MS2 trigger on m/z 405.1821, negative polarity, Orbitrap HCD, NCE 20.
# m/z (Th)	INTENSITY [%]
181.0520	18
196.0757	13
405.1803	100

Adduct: [M-H]-
Neutral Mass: 406.1893
Formula: C24H26N2O4
Rdbe: 13
Smiles: COc1ccccc1OCCNCC(O)COc1cccc2[nH]c3ccccc3c12
Name: carvedilol
